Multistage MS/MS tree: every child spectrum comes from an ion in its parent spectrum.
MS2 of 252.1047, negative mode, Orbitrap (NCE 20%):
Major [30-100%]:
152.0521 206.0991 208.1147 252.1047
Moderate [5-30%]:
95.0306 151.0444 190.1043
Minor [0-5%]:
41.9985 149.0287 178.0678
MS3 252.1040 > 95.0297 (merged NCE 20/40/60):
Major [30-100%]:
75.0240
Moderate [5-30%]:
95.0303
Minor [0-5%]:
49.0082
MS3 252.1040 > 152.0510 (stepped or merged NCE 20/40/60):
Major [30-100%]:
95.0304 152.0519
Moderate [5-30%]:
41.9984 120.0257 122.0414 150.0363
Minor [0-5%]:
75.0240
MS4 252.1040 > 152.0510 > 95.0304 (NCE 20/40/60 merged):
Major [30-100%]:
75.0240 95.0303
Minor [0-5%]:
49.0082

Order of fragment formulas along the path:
C13H15FNO3- -(C7H11NO3)-> C6H4F-
ADDUCT: [M-H]-
FORMULA: C13H16FNO3
SMILES: OC(=O)CN(C(=O)c1ccc(F)cc1)C(C)CC
